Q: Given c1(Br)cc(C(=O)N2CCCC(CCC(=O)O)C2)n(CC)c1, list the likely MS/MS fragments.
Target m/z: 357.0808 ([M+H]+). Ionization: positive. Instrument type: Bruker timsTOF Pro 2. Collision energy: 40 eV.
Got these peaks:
#mz	Abundance
93.0574	4
95.0859	5
96.0810	9
123.0810	2
138.0917	6
140.1079	10
143.9447	2
166.0863	2
171.9401	7
171.9751	2
199.9710	100
CCS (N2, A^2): 174.1
